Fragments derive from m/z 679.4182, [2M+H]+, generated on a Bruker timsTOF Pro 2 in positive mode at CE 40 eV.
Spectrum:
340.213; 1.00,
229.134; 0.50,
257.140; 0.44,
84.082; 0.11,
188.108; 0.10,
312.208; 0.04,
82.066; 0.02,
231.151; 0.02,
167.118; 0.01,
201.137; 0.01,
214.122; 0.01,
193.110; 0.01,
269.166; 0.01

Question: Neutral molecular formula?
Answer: C19H25N5O
Question: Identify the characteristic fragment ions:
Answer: 84.082 = tetrahydropyridinium (piperidine type)
Question: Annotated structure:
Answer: C1c2ccccc2N(C(=O)c2nnn(C3CCNCC3)c2C)CC1C
